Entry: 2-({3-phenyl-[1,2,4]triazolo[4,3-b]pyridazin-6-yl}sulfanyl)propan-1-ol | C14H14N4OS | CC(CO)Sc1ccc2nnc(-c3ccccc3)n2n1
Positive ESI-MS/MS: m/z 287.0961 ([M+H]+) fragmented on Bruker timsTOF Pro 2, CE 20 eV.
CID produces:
{"peaks": [[198.067, 1000], [245.050, 216], [287.096, 211], [197.083, 124], [73.011, 32]]}
CCS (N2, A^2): 162.2
